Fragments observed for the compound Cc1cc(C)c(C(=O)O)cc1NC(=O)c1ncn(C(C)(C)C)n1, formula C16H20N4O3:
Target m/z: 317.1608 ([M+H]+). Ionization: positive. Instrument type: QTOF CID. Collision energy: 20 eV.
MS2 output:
{"peaks": [[174.055, 7], [243.088, 100], [261.099, 29]]}
